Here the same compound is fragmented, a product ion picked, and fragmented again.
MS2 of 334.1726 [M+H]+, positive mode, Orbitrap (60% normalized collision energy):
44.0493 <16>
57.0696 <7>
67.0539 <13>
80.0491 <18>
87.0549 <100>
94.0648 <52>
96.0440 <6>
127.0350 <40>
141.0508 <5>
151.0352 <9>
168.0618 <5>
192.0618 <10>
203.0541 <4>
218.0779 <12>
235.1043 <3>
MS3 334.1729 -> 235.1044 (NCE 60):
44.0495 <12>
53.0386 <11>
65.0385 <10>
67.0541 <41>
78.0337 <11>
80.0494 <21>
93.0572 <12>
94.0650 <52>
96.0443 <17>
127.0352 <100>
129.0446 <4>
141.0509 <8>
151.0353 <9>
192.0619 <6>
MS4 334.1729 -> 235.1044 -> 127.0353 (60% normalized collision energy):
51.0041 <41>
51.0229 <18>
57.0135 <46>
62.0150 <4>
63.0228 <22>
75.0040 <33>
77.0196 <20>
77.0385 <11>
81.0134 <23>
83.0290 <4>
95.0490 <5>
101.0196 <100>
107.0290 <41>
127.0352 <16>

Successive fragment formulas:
C18H22F2N3O+ -(C5H9NO)-> C13H13F2N2+ -(C6H8N2)-> C7H5F2+
1. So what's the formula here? C18H21F2N3O
2. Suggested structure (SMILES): c12cccn1CCN(C(=O)NC(C)(C)C)C2c1ccc(F)c(F)c1
